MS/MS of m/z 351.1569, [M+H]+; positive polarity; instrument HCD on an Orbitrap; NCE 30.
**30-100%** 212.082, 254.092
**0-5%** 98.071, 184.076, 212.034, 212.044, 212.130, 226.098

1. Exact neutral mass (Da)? 350.1491
2. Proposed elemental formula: C18H18N6O2
3. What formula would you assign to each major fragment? 254.092 C14H12N3O2+, 212.082 C12H10N3O+
4. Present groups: amide, benzene ring, pyrazole, pyrimidine
5. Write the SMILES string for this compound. Cc1nc2c3ccccc3[nH]n2c(=O)c1CCC(=O)Nc1cnn(C)c1
6. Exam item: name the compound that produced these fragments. EiM08-38283
